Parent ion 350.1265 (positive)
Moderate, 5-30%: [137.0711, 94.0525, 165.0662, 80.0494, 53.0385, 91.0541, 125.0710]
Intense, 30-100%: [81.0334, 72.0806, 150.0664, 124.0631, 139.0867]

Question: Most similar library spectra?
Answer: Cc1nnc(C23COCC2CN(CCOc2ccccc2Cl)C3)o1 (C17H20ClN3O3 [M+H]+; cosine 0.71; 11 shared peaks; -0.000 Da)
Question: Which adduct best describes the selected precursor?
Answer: [M+H]+
Question: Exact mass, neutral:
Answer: 349.1193
Question: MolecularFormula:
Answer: C17H20ClN3O3
Question: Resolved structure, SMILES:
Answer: Cc1nnc(C23COCC2CN(CCOc2ccc(Cl)cc2)C3)o1
Question: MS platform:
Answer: Orbitrap ID-X
Question: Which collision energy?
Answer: NCE 60
